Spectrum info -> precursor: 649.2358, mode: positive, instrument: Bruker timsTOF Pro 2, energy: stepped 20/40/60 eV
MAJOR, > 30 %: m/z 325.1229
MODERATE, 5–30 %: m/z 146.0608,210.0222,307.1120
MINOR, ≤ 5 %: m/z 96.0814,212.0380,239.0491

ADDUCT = [2M+H]+
FORMULA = C15H20N2O4S
SMILES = CC1CN(S(=O)(=O)c2ccc3c(c2)C(=O)NCC3)CC1CO
